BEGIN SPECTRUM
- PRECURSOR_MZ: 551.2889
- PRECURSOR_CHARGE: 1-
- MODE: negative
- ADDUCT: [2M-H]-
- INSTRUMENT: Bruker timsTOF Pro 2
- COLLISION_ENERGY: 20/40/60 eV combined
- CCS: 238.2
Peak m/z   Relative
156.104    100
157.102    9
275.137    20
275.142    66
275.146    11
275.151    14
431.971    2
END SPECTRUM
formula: C15H20N2O3
precursor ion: C30H39N4O6-
fragments: 275.142 C15H19N2O3-; 156.104 C8H14NO2-
groups: carboxylic acid; amide; pyridine
smiles: O=C(O)CN(C(=O)Cc1cccnc1)C1CCCCC1
